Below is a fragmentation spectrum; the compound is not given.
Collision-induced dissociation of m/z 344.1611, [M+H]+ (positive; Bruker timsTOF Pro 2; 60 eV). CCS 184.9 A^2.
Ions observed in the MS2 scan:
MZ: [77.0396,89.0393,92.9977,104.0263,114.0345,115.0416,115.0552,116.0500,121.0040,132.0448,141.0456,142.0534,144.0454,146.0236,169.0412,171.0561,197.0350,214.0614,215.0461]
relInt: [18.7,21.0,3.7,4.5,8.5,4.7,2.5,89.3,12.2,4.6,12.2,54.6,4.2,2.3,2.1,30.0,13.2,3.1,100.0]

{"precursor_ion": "C18H22N3O4+", "diagnostic_ions": "77.0396 = phenyl", "formula": "C18H21N3O4", "smiles": "CCCC1CN(C(=O)c2cc(C(=O)O)n(-c3ccccc3)n2)CCO1"}
